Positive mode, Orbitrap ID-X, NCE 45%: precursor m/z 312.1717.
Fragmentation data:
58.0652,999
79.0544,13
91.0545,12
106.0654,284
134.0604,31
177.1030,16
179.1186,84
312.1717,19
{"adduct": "[M]+", "formula": "C18H22N3O2+", "class": "Amino acids, peptides, and analogues", "groups": "amide; quaternary ammonium; benzene ring", "smiles": "C[N+](C)(CC(=O)Nc1ccccc1)CC(=O)Nc1ccccc1", "name": "Carcainium"}
